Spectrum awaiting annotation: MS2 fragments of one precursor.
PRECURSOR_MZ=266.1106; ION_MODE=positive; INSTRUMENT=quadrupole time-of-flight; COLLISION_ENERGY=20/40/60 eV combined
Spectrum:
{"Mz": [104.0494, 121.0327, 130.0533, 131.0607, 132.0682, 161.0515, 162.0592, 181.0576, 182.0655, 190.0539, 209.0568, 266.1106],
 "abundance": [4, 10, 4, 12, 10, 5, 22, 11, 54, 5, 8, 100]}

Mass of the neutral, [M+H]+ basis: 266.1106 - 1.0073 = 265.1033 Da
16 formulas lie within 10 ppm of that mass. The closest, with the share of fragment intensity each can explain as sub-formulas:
C8H19N5OS2 +0.8 ppm, 45%
C13H13F2N3O +2.5 ppm, 92%
C13H16FN3S -5.9 ppm, 43%
C16H12FN3 +6.8 ppm, 43%
C6H10F3N9 +8.3 ppm, 88%
C13H13F2N3O explains the most fragment signal, so it is taken as the formula (+2.5 ppm, 8 rings plus double bonds).
MS2 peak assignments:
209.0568 C12H7N3O+, loss of CH7F2
190.0539 C10H7FN2O+, loss of C3H7FN
182.0655 C9H8F2N2+, loss of C4H6NO
181.0576 C9H7F2N2+, loss of C4H7NO
162.0592 C9H7FN2+, loss of C4H7FNO
161.0515 C9H6FN2+, loss of C4H8FNO
132.0682 C8H8N2+, loss of C5H6F2NO
131.0607 C8H7N2+, loss of C5H7F2NO
The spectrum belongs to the C13H13F2N3O compound Cn1c(C(F)F)nc2cc(C(=O)NC3CC3)ccc21.
